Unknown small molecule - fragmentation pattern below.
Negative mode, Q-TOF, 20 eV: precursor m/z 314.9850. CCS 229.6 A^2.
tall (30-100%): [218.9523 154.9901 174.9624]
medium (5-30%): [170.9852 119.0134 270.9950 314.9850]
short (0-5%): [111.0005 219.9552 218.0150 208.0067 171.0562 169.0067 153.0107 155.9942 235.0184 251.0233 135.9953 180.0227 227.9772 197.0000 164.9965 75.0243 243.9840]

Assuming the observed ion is [M-H]-, M is 314.9850 + 1.0073 = 315.9923 Da.
Neutral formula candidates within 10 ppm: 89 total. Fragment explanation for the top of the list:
C11H9ClN2O5S +0.7 ppm, 98%
C10H9N2O6PS +1.2 ppm, 99%
C10H7ClFN4O3P -1.8 ppm, 98%
C8H11F2N2O3PS2 +1.9 ppm, 98%
Tied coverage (C11H9ClN2O5S / C10H9N2O6PS). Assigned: C11H9ClN2O5S | +0.7 ppm | RDBE 8
Here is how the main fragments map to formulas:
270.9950 C10H8ClN2O3S-, loss of carbon dioxide (CO2)
218.9523 C7H4ClO4S-, loss of C4H4N2O
174.9624 C6H4ClO2S-, loss of C5H4N2O3
154.9901 C7H4ClO2-, loss of C4H4N2O3S
119.0134 C7H3O2-, loss of C4H5ClN2O3S
111.0005 C6H4Cl-, loss of C5H4N2O5S
Fragment-to-structure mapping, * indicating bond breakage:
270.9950 *c1ccc(S(=O)(=O)Nc2cnoc2C)c(Cl)c1
218.9523 *S(=O)(=O)c1ccc(C(=O)O)cc1Cl
174.9624 *c1ccc(S(*)(=O)=O)c(Cl)c1
154.9901 *c1ccc(C(=O)O)cc1Cl
Pretty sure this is Cc1oncc1NS(=O)(=O)c1ccc(C(=O)O)cc1Cl - formula checks out as C11H9ClN2O5S.
